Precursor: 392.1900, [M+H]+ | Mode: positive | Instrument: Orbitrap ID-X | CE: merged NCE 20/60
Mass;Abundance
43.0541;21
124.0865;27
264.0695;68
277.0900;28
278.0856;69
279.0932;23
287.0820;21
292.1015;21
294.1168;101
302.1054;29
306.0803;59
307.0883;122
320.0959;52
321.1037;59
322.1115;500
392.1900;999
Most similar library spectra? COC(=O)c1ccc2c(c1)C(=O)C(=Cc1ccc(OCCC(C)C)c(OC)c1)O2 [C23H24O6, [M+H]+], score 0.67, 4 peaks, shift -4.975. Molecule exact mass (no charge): 391.1820. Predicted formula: C19H23F2N5O2. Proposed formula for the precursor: C19H24F2N5O2+. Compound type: Pteridines and derivatives. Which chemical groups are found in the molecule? lactam, phenol, aniline nitrogen, benzene ring, pyrimidine, aryl fluoride. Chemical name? BI-D1870. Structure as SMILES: CC(C)CCN1c2nc(Nc3cc(F)c(O)c(F)c3)ncc2N(C)C(=O)C1C.
